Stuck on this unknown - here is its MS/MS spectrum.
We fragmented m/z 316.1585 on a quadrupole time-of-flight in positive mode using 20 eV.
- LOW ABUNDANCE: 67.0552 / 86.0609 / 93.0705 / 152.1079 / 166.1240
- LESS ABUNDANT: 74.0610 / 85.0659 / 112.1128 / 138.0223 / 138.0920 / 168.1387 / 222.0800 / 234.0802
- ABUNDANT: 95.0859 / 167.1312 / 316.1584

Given [M+H]+, one obtains M = 316.1585 - 1.0073 = 315.1512 Da.
Taking C15H25NO4S from the 31 candidates at 10 ppm (+2.5 ppm error, RDBE 4).
Proposed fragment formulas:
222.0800 C8H16NO4S+, loss of C7H10
168.1387 C10H18NO+, loss of C5H8O3S
167.1312 C10H17NO+, loss of C5H9O3S
112.1128 C7H14N+, loss of C8H12O4S
95.0859 C7H11+, loss of C8H15NO4S
Verdict: CC(C(=O)NCC1(C2CC2)CC1)S(=O)(=O)C1CCOCC1 (formula C15H25NO4S).
